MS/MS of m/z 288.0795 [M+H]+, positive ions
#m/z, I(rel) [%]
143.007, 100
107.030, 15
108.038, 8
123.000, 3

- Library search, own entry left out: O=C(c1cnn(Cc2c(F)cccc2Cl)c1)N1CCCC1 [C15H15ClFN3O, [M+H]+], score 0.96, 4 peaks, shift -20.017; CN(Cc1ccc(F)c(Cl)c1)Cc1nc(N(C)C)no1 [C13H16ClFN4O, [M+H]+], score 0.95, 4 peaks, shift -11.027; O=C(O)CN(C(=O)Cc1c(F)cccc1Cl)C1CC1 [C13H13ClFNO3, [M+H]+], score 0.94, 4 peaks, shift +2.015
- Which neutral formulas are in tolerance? C13H15ClFNO3 (-0.8 ppm), C6H15ClFN7OS (-3.2 ppm), C16H14ClNO2 (+3.2 ppm), C14H10FN3O3 (+5.6 ppm); 39 CHNOPSFCl formulas within 10 ppm
- Formula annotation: C13H15ClFNO3
- Putative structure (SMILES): CC(C)(CNC(=O)Cc1c(F)cccc1Cl)C(=O)O
- MS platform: Bruker timsTOF Pro 2
- Which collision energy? 60 eV
- CCS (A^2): 158.5
